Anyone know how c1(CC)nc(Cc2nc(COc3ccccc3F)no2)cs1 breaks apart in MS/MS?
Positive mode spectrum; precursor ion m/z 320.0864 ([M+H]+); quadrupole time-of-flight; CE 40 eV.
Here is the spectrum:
#m/z (Th),int
167.0628,13
150.0360,12
137.0520,13
126.0381,100
125.0407,17
97.0457,27
95.0298,18
70.9959,13
